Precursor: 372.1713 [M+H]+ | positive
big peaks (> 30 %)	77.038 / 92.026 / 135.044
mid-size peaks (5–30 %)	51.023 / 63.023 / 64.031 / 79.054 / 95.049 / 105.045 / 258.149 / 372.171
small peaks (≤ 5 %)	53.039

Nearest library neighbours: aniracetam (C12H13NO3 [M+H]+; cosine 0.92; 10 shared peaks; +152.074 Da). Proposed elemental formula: C20H22FN3O3. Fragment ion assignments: 258.149 C16H20NO2+, 135.044 C8H7O2+, 95.049 C6H7O+, 77.038 C6H5+, 63.023 C5H3+. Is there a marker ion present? 135.044 = methylenedioxybenzyl or methoxybenzoyl; 77.038 = phenyl. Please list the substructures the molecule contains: amide; methoxy; benzene ring; pyrrolidine; pyrimidine; aryl fluoride. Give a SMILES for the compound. COc1ccccc1C(=O)N1CC2CCCC2(COc2ncc(F)cn2)C1. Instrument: Orbitrap ID-X, MSn scans merged into one pseudo-MS2. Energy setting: NCE 20/30/40/60 merged.
